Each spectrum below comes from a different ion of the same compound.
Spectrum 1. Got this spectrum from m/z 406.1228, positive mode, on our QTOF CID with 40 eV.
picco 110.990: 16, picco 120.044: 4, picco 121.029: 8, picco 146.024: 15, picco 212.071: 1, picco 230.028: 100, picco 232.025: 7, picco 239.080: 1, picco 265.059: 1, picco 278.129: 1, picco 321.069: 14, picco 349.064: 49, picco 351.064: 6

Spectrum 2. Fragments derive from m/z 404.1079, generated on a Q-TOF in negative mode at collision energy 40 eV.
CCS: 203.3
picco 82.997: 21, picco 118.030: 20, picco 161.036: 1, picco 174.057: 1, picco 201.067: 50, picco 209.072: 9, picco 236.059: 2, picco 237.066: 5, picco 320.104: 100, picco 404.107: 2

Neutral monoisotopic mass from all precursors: 405.1155 from 406.1228 as [M+H]+, 405.1152 from 404.1079 as [M-H]-.
formula	C22H19N3O3S
fragments	from the [M+H]+ precursor, 349.064 C19H13N2O3S+, 321.069 C18H13N2O2S+, 230.028 C12H8NO2S+, 146.024 C8H4NO2+, 110.990 C5H3OS+
smiles	O=C(Nc1cccc(C(=O)NC2CC2)c1)c1ccc(NC(=O)c2cccs2)cc1
